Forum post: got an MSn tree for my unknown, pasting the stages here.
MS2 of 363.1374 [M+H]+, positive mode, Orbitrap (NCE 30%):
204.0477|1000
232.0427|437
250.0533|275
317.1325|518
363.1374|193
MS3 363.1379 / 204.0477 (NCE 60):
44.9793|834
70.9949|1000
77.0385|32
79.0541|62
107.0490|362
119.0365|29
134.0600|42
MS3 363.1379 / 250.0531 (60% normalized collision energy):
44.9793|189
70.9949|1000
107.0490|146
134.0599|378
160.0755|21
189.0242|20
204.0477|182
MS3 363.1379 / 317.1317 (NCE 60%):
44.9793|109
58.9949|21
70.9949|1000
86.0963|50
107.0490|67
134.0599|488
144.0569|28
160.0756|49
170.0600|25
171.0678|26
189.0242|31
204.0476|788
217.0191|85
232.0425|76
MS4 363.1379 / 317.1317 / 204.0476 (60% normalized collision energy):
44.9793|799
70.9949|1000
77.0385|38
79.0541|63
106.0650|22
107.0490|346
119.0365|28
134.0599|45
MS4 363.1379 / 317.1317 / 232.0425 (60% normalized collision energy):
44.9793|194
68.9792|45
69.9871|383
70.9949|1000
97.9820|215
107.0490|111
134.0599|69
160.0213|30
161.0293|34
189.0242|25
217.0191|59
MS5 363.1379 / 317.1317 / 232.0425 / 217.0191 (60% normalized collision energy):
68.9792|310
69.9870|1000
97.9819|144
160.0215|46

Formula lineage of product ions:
C18H23N2O4S+, minus C7H13NO3 gives C11H10NOS+
C18H23N2O4S+, minus CH2O2 gives C17H21N2O2S+, minus C6H11NO gives C11H10NOS+
C18H23N2O4S+, minus CH2O2 gives C17H21N2O2S+, minus C5H11N gives C12H10NO2S+, minus CH3 gives C11H7NO2S+
Which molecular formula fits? C18H22N2O4S. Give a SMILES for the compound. c1sc(-c2ccccc2OC)nc1CC(=O)NC(CC(C)C)C(=O)O.
